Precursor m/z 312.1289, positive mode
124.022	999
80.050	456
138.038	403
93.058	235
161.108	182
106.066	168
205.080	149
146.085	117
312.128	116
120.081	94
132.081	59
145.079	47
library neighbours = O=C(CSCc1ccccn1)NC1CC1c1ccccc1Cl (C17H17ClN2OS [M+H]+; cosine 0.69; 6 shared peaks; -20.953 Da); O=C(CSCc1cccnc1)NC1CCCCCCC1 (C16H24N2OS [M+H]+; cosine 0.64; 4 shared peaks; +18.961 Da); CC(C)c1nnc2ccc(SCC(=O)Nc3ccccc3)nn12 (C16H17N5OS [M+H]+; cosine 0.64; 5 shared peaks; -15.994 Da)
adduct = [M+H]+
formula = C16H17N5S
smiles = Cc1cccc(C)c1-n1nnnc1CSCc1ccncc1
instrument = Bruker timsTOF Pro 2
collision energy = 20/40/60 eV combined
